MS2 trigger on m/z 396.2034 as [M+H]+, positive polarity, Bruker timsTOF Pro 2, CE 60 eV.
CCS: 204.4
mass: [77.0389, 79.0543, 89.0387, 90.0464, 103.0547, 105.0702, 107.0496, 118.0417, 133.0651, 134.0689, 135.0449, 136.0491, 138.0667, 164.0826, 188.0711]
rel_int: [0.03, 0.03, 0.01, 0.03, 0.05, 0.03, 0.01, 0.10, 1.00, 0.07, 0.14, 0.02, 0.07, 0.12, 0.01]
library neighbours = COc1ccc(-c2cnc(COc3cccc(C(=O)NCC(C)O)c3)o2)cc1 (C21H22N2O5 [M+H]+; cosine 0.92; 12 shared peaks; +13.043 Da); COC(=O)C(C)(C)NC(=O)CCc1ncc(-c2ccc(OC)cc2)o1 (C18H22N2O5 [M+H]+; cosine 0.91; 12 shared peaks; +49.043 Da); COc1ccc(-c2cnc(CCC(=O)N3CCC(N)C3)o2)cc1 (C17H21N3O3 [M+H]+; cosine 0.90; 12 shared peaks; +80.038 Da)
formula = C21H25N5O3
name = 4-ethoxy-2-(4-{[5-(4-methoxyphenyl)-1,3-oxazol-2-yl]methyl}piperazin-1-yl)pyrimidine
smiles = CCOc1ccnc(N2CCN(Cc3ncc(-c4ccc(OC)cc4)o3)CC2)n1
